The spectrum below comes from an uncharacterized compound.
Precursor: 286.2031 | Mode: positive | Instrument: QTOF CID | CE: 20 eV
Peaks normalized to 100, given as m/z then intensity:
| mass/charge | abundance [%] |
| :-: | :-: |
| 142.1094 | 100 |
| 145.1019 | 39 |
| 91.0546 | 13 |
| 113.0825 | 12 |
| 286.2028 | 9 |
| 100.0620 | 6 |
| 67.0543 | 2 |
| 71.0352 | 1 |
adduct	[M+H]+
formula	C16H23N5
smiles	CCCn1nnnc1CNC(c1ccccc1)C1CCC1
